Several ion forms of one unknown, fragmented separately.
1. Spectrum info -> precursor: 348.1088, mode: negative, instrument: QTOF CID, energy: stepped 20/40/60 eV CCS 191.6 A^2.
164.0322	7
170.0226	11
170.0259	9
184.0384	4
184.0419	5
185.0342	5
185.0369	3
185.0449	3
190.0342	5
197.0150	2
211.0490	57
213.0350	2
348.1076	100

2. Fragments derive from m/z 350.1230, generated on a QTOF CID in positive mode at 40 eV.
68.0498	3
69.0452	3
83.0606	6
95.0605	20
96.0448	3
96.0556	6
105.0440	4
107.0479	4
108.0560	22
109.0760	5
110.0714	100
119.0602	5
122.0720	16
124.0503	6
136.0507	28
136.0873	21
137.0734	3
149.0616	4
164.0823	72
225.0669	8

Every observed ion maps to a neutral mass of 349.1161 from 348.1088 as [M-H]-; 349.1157 from 350.1230 as [M+H]+.
formula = C16H14F3N5O
fragments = from the [M-H]- precursor, 211.0490 C10H6F3N2-; 185.0342 C8H4F3N2-; 184.0384 C9H5F3N-; 170.0226 C8H3F3N-; 164.0322 C9H4F2N-
smiles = Cn1cc(N2CCC(Nc3ccc(C(F)(F)F)cc3C#N)C2=O)cn1
